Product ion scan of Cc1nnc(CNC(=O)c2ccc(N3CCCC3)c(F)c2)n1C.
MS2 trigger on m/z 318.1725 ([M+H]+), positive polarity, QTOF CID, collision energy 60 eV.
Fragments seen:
{192.082(54)(C11H11FNO+) 164.087(100)(C10H11FN+) 163.079(7)(C10H10FN+) 162.073(6)(C10H9FN+) 150.036(5)(C8H5FNO+) 149.064(8)(C9H8FN+) 144.081(11)(C10H10N+) 136.056(9)(C8H7FN+) 135.048(9)(C8H6FN+) 122.040(61)(C7H5FN+) 116.050(16)(C8H6N+) 115.055(6) 110.042(8)(C6H5FN+) 109.045(17)(C7H6F+) 102.034(5)(C7H4N+) 98.072(5)(C4H8N3+) 95.030(14)(C6H4F+)}
